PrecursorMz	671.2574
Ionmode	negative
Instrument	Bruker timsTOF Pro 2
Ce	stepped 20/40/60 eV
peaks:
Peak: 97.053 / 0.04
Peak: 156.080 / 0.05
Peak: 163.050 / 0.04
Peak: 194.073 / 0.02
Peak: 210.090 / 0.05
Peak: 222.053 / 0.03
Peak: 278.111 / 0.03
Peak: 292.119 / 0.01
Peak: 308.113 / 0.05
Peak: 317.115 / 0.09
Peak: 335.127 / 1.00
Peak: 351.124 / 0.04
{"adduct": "[2M-H]-", "formula": "C17H16N6O2", "groups": "amide; pyridine; imidazole", "smiles": "Cn1cc(C(=O)N2CCc3nnc(-c4ccncc4)cc3C2)[nH]c1=O"}
